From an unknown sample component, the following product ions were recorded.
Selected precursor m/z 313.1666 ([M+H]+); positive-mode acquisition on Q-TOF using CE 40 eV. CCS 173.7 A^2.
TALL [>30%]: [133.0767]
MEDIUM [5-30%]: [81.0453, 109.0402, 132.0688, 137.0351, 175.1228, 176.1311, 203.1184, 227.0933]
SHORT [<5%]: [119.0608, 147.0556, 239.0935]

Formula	C17H20N4O2
Smiles	COc1ccc(C(=O)N2CC(C(C)C)Nc3ccccc32)nn1
